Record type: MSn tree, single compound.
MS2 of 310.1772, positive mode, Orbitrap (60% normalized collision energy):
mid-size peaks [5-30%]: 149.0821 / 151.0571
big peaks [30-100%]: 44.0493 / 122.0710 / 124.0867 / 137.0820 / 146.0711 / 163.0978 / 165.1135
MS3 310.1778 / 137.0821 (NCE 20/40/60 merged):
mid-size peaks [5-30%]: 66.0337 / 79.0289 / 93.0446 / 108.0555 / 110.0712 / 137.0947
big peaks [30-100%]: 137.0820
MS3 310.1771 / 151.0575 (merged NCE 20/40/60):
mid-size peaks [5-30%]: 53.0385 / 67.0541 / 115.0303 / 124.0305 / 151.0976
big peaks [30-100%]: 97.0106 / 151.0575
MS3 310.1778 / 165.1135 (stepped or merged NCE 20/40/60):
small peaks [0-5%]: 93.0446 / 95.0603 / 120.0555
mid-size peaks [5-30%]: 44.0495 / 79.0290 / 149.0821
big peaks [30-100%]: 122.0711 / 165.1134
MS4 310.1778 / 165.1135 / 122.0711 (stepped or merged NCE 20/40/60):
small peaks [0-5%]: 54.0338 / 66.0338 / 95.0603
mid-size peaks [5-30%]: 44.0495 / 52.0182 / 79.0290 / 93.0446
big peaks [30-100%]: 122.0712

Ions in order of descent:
C16H20N7+, minus C10H11N3 gives C6H9N4+
C16H20N7+, minus C8H7N3 gives C8H13N4+, minus C2H5N gives C6H8N3+
Adduct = [M+H]+
Formula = C16H19N7
Smiles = n1ccc(C#N)c(N2CCN(c3ccc(N(C)C)nn3)CC2)c1
Name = 3-{4-[6-(dimethylamino)pyridazin-3-yl]piperazin-1-yl}pyridine-4-carbonitrile
